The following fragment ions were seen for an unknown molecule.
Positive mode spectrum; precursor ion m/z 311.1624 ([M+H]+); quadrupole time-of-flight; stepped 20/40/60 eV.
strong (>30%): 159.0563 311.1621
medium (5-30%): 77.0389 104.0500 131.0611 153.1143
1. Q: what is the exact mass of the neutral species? 310.1542
2. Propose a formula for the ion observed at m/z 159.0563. C9H7N2O+
3. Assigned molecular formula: C16H18N6O
4. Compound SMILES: CCc1nnc2n1CCN(C(=O)c1cc(C)cc3c[nH]nc13)C2
